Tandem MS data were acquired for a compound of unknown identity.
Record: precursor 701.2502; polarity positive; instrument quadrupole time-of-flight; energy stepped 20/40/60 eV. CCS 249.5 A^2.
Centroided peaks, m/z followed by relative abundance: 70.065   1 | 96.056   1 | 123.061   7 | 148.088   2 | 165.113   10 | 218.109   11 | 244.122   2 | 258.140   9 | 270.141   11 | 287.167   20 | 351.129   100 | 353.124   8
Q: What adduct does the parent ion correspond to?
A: [2M+H]+
Q: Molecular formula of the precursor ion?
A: C32H39F2N8O4S2+
Q: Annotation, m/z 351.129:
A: C16H20FN4O2S+
Q: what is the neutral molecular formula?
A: C16H19FN4O2S
Q: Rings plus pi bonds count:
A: 9
Q: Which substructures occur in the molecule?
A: secondary amine, sulfonamide, benzene ring, pyrrolidine, aryl fluoride
Q: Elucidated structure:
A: Cc1ccc(CS(=O)(=O)Nc2ccc(C3CCCN3)nn2)c(F)c1
